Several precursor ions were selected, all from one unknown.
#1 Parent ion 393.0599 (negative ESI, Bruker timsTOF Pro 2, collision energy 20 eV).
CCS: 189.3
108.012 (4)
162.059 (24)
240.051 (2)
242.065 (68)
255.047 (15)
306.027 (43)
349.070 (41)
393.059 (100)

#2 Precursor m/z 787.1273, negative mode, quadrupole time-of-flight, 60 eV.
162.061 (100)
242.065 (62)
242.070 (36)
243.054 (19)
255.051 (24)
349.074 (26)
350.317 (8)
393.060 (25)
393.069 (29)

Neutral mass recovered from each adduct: 394.0672 from 393.0599 as [M-H]-; 394.0673 from 787.1273 as [2M-H]-.
Which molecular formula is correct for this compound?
C14H19FN2O6S2
Product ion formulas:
from the [2M-H]- precursor, 242.065 C11H13FNO2S-
Inferred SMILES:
CN(C)S(=O)(=O)C1CCCN(S(=O)(=O)c2cc(F)cc(C(=O)O)c2)C1
